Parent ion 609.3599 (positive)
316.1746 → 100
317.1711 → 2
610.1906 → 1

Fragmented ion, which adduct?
[2M+Na]+
Anyone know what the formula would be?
C14H23N5O2
Which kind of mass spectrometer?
Bruker timsTOF Pro 2
CE:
20 eV
Collision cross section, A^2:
253.5
